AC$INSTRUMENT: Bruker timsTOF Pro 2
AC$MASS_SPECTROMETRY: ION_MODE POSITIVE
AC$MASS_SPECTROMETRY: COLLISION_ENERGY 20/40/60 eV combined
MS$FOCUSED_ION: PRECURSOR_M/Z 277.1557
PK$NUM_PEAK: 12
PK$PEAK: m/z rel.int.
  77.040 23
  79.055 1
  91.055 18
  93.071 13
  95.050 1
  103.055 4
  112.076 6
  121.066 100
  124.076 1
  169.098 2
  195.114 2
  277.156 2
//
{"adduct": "[M+H]+", "formula": "C15H20N2O3", "smiles": "CC1(C(=O)N2CCCc3occc3C2)CCC(=O)NC1"}
